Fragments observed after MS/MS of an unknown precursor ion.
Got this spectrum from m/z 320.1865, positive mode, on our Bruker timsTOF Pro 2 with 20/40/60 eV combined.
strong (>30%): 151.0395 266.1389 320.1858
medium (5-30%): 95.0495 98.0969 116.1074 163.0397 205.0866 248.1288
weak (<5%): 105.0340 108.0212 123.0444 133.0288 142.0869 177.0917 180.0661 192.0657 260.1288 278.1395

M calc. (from [M+H]+): 320.1865 - 1.0073 = 319.1792 Da
A 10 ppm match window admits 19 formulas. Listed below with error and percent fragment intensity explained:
C11H25N7O2S +0.6 ppm, 98%
C18H25NO4 +2.7 ppm, 100%
C13H26ClN5O2 +5.4 ppm, 97%
Candidate C18H25NO4 preferred (+2.7 ppm, RDBE 7); candidates such as C11H25N7O2S achieve the same coverage only with more heteroatom kinds.
Identify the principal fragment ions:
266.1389 C14H20NO4+, loss of C4H6
248.1288 C14H18NO3+, loss of C4H8O
205.0866 C12H13O3+, loss of C6H13NO
151.0395 C8H7O3+, loss of C10H19NO
116.1074 C6H14NO+, loss of C12H12O3
Product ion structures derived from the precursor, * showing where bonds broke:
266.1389 *Oc1cc(OC)ccc1C(=O)N1CCC(C)(O)CC1
248.1288 *c1cc(OC)ccc1C(=O)N1CCC(C)(O)CC1
205.0866 *C(=O)c1ccc(OC)cc1OCC1CC1
151.0395 *Oc1cc(OC)ccc1C(*)=O
Best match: COc1ccc(C(=O)N2CCC(C)(O)CC2)c(OCC2CC2)c1 [C18H25NO4]
